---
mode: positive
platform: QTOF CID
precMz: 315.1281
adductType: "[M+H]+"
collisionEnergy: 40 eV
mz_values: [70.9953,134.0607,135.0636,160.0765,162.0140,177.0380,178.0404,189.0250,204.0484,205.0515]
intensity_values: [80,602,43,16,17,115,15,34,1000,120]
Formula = C16H18N4OS
Smiles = COc1ccc(-c2nc(CNCCn3cccn3)cs2)cc1
